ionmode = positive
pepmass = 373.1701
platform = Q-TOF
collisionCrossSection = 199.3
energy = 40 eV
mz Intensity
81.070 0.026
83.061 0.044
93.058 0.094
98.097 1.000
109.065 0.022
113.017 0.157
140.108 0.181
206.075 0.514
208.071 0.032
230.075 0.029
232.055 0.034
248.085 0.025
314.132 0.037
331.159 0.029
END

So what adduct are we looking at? [M+H]+. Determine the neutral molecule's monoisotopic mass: 372.1620. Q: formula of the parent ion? C19H25N4O2S+. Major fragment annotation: 206.075 C10H12N3S+; 140.108 C8H14NO+; 98.097 C6H12N+. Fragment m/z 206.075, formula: C10H12N3S+. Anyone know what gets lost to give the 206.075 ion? C9H13NO2. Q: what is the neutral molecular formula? C19H24N4O2S. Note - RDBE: 10. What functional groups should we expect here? amide, benzene ring, imidazole. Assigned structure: c1cc(NC(=O)C2(NC(C)=O)CCCCC2)ccc1Sc1nccn1C.
